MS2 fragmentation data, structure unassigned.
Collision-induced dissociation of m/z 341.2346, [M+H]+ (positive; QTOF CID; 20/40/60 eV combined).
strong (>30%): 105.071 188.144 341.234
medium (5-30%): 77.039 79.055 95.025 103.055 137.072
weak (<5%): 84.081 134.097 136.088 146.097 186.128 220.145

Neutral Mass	340.2263
Formula	C20H28N4O
Groups	amide, tertiary amine, benzene ring, piperidine, pyrazole
Smiles	CC(C)n1ccc(C(=O)NC2CCN(CCc3ccccc3)CC2)n1
Name	N-[1-(2-phenylethyl)piperidin-4-yl]-1-(propan-2-yl)-1H-pyrazole-3-carboxamide
